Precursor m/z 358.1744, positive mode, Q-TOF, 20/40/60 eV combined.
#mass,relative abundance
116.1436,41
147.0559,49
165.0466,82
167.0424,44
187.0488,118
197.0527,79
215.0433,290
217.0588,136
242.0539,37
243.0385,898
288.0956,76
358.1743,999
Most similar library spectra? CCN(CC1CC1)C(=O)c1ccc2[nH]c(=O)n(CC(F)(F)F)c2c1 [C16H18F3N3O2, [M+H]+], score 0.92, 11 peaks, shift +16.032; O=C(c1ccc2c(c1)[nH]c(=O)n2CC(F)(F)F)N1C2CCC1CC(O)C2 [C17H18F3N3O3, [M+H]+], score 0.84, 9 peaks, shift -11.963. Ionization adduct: [M+H]+. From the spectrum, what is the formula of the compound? C17H22F3N3O2. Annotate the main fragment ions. 288.0956 C12H13F3N3O2+; 243.0385 C10H6F3N2O2+; 242.0539 C10H7F3N3O+; 217.0588 C9H8F3N2O+; 215.0433 C9H6F3N2O+; 187.0488 C8H6F3N2+; 116.1436 C7H18N+. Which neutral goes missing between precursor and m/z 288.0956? C5H10. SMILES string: CCC(C)CN(CC)C(=O)c1ccc2[nH]c(=O)n(CC(F)(F)F)c2c1.
